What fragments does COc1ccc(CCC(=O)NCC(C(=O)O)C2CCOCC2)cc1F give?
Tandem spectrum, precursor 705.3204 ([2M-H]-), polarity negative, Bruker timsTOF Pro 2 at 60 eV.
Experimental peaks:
mz = [137.0404,172.0980,181.0547,196.0778]
intensity = [7.3,36.1,18.8,100.0]
label = ["C8H6FO-","C8H14NO3-","C9H8FNO2-","C10H11FNO2-"]
Ion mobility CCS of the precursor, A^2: 257.1
